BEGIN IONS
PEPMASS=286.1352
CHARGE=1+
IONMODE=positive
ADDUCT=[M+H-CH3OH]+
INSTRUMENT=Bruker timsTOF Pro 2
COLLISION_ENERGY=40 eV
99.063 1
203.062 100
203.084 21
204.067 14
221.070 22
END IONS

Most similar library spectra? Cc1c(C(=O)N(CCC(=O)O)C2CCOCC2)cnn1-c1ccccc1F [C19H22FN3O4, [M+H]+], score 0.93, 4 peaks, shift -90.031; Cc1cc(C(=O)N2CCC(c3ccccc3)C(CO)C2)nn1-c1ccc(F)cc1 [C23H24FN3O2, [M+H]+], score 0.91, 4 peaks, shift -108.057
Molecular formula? C17H20FN3O2
Structure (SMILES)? c1cc(F)ccc1-c1cc(C(=O)NC2CCCC2OC)nn1C
